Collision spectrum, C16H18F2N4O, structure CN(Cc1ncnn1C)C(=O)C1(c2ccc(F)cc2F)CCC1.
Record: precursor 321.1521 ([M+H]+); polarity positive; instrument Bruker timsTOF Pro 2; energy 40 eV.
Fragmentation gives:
84.0563;4 "C3H6N3+" / 119.0296;2 "C8H4F+" / 127.0357;81 "C7H5F2+" / 139.0358;38 "C8H5F2+" / 147.0607;8 "C10H8F+" / 152.0436;4 "C9H6F2+" / 165.0513;4 "C10H7F2+" / 167.0670;100 "C10H9F2+"
